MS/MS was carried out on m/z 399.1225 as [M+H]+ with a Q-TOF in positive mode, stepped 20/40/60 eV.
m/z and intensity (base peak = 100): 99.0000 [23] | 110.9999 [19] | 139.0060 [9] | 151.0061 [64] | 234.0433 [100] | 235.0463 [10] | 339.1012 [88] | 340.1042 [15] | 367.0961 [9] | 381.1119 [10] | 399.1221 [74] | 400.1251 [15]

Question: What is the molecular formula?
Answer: C20H19ClN4O3
Question: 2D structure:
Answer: c1(-n2nc(C(=O)Nc3cccc(CC(=O)OC)c3)nc2CC)ccccc1Cl
